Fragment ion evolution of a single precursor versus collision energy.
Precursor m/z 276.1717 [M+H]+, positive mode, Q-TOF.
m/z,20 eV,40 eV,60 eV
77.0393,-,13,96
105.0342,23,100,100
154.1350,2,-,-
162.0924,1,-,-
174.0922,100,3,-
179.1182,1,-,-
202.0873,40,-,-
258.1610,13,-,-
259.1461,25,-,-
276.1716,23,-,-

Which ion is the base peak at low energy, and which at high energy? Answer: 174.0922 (C11H12NO+) and 105.0342 (C7H5O+), respectively.
FRAGMENTS	259.1461 C15H19N2O2+, 258.1610 C15H20N3O+, 202.0873 C12H12NO2+, 174.0922 C11H12NO+, 105.0342 C7H5O+, 77.0393 C6H5+
FORMULA	C15H21N3O2
SMILES	C1CCN(C(=O)c2ccccc2)C1C(=O)NCCCN
